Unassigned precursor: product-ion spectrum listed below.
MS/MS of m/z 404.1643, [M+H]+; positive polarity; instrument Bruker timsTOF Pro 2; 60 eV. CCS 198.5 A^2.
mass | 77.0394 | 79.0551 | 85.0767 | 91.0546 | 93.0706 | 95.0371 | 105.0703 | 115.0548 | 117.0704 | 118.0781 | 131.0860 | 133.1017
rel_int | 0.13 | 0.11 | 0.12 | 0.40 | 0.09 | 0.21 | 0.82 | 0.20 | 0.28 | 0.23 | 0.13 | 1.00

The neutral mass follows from [M+H]+ as 404.1643 - 1.0073 = 403.1570 Da.
Mass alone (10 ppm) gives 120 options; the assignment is C20H25N3O4S, error +1.1 ppm, RDBE 10.
Top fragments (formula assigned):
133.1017 C10H13+, loss of C10H13N3O4S
131.0860 C10H11+, loss of C10H15N3O4S
118.0781 C9H10+, loss of C11H16N3O4S
117.0704 C9H9+, loss of C11H17N3O4S
115.0548 C9H7+, loss of C11H19N3O4S
95.0371 C5H5NO+, loss of C15H21N2O3S
85.0767 C4H9N2+, loss of C16H17NO4S
77.0394 C6H5+, loss of C14H21N3O4S; phenyl
Annotation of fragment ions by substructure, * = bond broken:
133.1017 *c1c(C)c(C)cc(C)c1C
131.0860 *c1c(C)c(C)cc(C)c1C
95.0371 *c1cc[nH]c(=O)c1
85.0767 *N1CCN(*)CC1
Hence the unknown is Cc1cc(C)c(C)c(S(=O)(=O)N2CCN(C(=O)c3cc[nH]c(=O)c3)CC2)c1C, corresponding to C20H25N3O4S.
